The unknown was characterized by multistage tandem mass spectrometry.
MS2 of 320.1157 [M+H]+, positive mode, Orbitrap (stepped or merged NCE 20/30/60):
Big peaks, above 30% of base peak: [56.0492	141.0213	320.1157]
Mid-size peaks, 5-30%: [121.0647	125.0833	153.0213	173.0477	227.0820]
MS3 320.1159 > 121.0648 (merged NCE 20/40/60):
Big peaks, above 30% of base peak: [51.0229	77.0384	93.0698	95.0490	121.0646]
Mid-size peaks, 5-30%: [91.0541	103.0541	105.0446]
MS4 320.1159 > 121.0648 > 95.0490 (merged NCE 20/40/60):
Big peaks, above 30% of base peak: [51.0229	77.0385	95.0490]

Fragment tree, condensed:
C16H19ClN3O2+ -(C8H10ClN3O)-> C8H9O+ -(C2H2)-> C6H7O+
1. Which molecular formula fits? C16H18ClN3O2
2. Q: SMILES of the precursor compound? CC(Oc1ccccc1)C(=O)N1CC(Cn2cc(Cl)cn2)C1
